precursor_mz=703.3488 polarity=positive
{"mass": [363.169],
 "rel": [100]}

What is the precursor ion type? [2M+Na]+. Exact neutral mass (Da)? 340.1787. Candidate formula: C20H24N2O3. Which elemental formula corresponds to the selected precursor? C40H48N4NaO6+. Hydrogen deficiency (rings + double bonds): 10. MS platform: Bruker timsTOF Pro 2. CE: 20/40/60 eV combined. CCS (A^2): 262.5.
